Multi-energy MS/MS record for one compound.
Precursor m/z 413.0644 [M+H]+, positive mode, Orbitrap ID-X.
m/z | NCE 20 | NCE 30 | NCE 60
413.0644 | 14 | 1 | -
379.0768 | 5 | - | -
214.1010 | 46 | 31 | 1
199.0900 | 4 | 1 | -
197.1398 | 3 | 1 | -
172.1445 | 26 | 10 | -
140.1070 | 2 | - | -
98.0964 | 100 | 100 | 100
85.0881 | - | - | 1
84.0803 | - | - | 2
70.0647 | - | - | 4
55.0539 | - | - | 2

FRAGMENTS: 214.1010 C9H16N3OS+; 172.1445 C8H18N3O+; 98.0964 C6H12N+
FORMULA: C16H21BrN4O2S
SMILES: O=C(CCN1CCCCC1)NNC(=S)NC(=O)c1ccc(Br)cc1
